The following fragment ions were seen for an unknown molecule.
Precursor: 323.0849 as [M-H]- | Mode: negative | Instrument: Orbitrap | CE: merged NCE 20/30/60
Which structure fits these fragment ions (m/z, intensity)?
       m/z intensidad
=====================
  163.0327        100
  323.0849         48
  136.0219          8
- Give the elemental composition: C18H16N2O2S
- Which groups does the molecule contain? amide, benzene ring, thiazole
- 2D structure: Cc1ccc2nc(NC(=O)Cc3ccc4c(c3)CCO4)sc2c1
